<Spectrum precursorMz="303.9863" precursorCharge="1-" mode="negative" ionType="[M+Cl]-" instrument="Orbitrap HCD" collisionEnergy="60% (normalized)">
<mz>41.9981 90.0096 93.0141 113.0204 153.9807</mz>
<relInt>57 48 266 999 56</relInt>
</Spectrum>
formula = C11H6ClF2N3O
groups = amide; benzene ring; pyrimidine; aryl fluoride; aryl chloride
smiles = O=C(Nc1cnc(Cl)nc1)c1ccc(F)c(F)c1
